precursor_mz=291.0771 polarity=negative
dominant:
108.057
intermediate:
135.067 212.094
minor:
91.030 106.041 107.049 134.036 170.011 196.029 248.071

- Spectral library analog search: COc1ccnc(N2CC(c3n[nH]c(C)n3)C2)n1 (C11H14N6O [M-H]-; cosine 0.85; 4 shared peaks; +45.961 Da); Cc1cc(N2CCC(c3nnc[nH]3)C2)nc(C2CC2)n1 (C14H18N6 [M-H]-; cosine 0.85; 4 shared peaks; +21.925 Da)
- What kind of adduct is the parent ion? [M-H]-
- Best-fit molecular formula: C12H13ClN6O
- Precursor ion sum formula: C12H12ClN6O-
- Double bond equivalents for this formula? 9
- Deduced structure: NC(=O)c1cnc(N2CCC(c3nnc[nH]3)C2)c(Cl)c1
- Best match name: 5-chloro-6-[3-(4H-1,2,4-triazol-3-yl)pyrrolidin-1-yl]pyridine-3-carboxamide
- Which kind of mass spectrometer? Bruker timsTOF Pro 2
- Collision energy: 40 eV
- Collision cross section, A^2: 167.6
